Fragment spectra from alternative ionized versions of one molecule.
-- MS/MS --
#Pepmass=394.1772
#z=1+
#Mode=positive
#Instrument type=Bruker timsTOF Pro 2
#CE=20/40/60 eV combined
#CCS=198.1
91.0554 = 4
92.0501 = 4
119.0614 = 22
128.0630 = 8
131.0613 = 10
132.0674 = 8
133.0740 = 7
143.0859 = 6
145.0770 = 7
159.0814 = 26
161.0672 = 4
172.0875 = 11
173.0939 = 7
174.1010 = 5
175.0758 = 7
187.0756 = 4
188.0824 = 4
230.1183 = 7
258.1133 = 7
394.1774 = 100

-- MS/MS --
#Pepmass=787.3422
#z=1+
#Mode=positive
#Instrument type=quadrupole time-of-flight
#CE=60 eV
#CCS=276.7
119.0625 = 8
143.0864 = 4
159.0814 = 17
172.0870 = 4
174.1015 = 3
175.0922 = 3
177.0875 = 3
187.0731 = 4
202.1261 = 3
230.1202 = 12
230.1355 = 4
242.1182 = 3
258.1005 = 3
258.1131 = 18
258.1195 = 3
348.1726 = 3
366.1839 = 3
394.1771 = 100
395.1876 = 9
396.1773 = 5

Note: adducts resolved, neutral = 393.1699 from 394.1772 as [M+H]+, 393.1675 from 787.3422 as [2M+H]+.
1. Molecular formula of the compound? C22H23N3O4
2. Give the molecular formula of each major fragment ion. from the [2M+H]+ precursor, 230.1202 C14H16NO2+; 159.0814 C11H11O+; 143.0864 C11H11+; 119.0625 C7H7N2+
3. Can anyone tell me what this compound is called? 7-ethyl-4-{[4-(2-nitrophenyl)piperazin-1-yl]methyl}-2H-chromen-2-one
4. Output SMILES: CCc1ccc2c(CN3CCN(c4ccccc4[N+](=O)[O-])CC3)cc(=O)oc2c1
